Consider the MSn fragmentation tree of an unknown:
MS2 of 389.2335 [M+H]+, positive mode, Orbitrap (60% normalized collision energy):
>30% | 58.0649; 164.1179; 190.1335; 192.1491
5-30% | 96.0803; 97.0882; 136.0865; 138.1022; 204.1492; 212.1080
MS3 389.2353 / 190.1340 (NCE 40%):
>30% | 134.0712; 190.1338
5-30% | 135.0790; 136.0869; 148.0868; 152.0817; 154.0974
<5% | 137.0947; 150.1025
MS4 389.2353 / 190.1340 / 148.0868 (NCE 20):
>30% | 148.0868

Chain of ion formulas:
C21H30FN4O2+, minus C10H14FNO2 gives C11H16N3+, minus C3H6 gives C8H10N3+
- What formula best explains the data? C21H29FN4O2
- Structure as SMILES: OC(COc1ccccc1F)CN1CCCC(c2nnc3n2CCCCC3)C1
